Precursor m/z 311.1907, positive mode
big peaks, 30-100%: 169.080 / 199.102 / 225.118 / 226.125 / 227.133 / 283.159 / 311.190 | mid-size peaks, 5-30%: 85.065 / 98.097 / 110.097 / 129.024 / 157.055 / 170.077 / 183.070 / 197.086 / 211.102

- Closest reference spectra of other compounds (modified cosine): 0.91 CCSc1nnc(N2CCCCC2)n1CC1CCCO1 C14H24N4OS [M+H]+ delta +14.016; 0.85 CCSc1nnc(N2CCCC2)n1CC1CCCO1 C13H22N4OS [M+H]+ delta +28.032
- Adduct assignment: [M+H]+
- Formulas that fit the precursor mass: C15H26N4OS (+2.2 ppm), C10H21F3N8 (-2.3 ppm), C13H28FN2O3P (+4.1 ppm), C16H27N2O2P (+7.8 ppm); 20 CHNOPSFCl formulas within 10 ppm
- Formula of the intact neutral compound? C15H26N4OS
- Deduce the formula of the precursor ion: C15H27N4OS+
- Major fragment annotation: 283.159 C13H23N4OS+; 227.133 C10H19N4S+; 225.118 C10H17N4S+; 211.102 C9H15N4S+; 199.102 C8H15N4S+; 183.070 C7H11N4S+; 157.055 C5H9N4S+; 98.097 C6H12N+
- What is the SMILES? C1CC(C)CCN1c1nnc(SCC)n1CC1CCCO1
- MS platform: Bruker timsTOF Pro 2
- Collision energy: 40 eV
- CCS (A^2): 172.8
